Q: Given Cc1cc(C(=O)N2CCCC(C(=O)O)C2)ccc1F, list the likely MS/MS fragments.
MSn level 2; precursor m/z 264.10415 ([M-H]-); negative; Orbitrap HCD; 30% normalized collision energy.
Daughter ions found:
220.11379	1000
109.04576	189
152.05147	119
264.10348	78
41.99830	41
